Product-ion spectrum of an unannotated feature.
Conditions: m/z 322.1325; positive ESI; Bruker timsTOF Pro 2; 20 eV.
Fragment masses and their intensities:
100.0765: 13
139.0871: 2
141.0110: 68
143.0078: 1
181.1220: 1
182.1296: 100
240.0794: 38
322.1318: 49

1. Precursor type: [M+H]+
2. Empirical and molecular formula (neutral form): C16H20ClN3O2
3. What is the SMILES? Cn1cc(C2(C)CN(Cc3ccc(O)c(Cl)c3)CCO2)cn1
